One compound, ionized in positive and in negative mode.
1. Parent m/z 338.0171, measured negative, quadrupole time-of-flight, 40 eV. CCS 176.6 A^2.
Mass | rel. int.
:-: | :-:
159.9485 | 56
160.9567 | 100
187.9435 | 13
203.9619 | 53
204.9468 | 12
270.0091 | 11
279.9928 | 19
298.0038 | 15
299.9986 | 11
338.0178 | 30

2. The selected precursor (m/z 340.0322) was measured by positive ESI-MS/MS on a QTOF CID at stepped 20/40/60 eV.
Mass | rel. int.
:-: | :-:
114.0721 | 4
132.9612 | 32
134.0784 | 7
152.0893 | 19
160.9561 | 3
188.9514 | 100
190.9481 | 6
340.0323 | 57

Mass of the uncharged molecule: 339.0244 from 338.0171 as [M-H]-; 339.0249 from 340.0322 as [M+H]+.
Identify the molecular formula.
C13H13Cl2F2NO3
Q: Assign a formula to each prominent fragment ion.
from the [M-H]- precursor, 298.0038 C13H10Cl2NO3-; 279.9928 C13H8Cl2NO2-; 203.9619 C7H4Cl2NO2-; 160.9567 C6H3Cl2O-; 159.9485 C6H2Cl2O-
Structure, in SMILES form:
O=C(c1cc(Cl)cc(Cl)c1O)N1CCC(O)(C(F)F)CC1
Compound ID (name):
1-(3,5-dichloro-2-hydroxybenzoyl)-4-(difluoromethyl)piperidin-4-ol
